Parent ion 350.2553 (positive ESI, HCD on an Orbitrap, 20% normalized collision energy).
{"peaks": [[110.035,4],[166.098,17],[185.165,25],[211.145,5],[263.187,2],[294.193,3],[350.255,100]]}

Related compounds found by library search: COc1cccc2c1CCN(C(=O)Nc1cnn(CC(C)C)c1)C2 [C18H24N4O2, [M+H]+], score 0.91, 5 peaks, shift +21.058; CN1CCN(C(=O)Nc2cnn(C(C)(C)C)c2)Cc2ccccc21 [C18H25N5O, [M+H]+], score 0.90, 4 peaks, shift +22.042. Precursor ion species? [M+H]+. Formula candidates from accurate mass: C18H31N5O2 (+0.7 ppm), C18H39NOS2 (+2.1 ppm), C16H36N3O3P (-4.0 ppm), C17H35NO6 (+4.5 ppm); 7 CHNOPSFCl formulas within 5 ppm. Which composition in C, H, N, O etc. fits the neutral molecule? C18H31N5O2. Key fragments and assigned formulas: 294.193 C14H24N5O2+; 211.145 C11H19N2O2+; 185.165 C10H21N2O+; 166.098 C8H12N3O+; 110.035 C4H4N3O+. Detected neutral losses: C4H8 (butene) to 294.193. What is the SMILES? CC(C)(C)n1cc(NC(=O)N2CCCC(CN3CCOCC3)C2)cn1. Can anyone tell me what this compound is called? (3S)-N-(1-tert-butyl-1H-pyrazol-4-yl)-3-[(morpholin-4-yl)methyl]piperidine-1-carboxamide.
